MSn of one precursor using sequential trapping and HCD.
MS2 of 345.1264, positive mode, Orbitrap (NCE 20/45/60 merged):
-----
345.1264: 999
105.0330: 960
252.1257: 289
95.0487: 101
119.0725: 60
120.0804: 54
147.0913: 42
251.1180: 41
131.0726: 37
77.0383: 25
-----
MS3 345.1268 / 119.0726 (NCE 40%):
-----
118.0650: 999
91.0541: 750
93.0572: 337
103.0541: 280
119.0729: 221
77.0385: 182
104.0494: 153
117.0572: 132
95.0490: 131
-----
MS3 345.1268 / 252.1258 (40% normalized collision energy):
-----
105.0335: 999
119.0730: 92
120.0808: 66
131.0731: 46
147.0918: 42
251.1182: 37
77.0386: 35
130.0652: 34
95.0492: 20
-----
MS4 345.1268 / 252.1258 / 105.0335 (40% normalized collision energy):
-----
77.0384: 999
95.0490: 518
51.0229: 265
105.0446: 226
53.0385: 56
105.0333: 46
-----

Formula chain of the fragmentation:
C18H21N2O3S+, minus C10H12NO3S gives C8H9N+
C18H21N2O3S+, minus C2H5O2S gives C16H16N2O+, minus C9H11N2 gives C7H5O+
Q: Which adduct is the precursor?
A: [M+H]+
Q: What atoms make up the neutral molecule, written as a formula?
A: C18H20N2O3S
Q: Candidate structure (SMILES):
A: CCS(=O)(=O)Nc1ccc2c(c1)CN(C(=O)c1ccccc1)CC2
